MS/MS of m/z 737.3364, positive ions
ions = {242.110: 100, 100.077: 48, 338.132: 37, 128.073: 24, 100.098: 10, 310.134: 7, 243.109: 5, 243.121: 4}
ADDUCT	[2M+H]+
FORMULA	C20H21FN4O2
FRAGMENTS	100.098 C5H12N2+, 100.077 C5H10NO+
SMILES	n1c(Cc2ccc(F)cc2)[nH]c2ccc(NC(=O)CCCC(=O)NC)cc12
NAME	N'-{2-[(4-fluorophenyl)methyl]-1H-1,3-benzodiazol-5-yl}-N-methylpentanediamide
INSTRUMENT	Bruker timsTOF Pro 2
COLLISION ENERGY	60 eV
CCS	263.8
